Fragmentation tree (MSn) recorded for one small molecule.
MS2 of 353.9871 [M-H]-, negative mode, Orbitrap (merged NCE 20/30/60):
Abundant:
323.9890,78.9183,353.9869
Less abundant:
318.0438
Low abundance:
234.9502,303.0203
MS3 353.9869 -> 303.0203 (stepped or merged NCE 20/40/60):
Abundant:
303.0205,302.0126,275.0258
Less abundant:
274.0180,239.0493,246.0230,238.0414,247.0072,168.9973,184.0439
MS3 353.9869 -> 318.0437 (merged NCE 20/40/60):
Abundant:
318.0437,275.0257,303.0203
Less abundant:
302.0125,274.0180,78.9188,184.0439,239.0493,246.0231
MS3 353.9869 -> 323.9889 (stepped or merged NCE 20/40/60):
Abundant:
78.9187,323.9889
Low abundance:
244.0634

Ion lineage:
C16H9BrN3O2- -(NO)-> C16H9BrN2O-
What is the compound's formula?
C16H10BrN3O2
Q: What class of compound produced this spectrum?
Organoheterocyclic compounds > Indoles and derivatives > Hydroxyindoles
SMILES:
O=Nc1c(-c2c(O)[nH]c3cc(Br)ccc23)[nH]c2ccccc12
